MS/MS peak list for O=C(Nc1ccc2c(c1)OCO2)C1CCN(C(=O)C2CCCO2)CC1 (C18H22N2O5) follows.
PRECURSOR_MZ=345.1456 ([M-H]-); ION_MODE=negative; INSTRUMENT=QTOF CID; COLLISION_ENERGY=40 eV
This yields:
LARGE [> 30 %]: [107.0378 [C6H5NO-]	108.0457 [C6H6NO-]	114.0571 [C5H8NO2-]	134.0247 [C7H4NO2-]]
MEDIUM [5–30 %]: [84.0454 [C4H6NO-]	118.0302 [C7H4NO-]	136.0408 [C7H6NO2-]	208.0970 [C11H14NO3-]	315.1338 [C17H19N2O4-]	317.1499 [C17H21N2O4-]	345.1429]
SMALL [≤ 5 %]: [106.0313 [C6H4NO-]	119.0496 [C8H7O-]	142.0874 [C7H12NO2-]	152.1087 [C9H14NO-]	172.0768 [C11H10NO-]	299.1450]
Collision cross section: 191.0
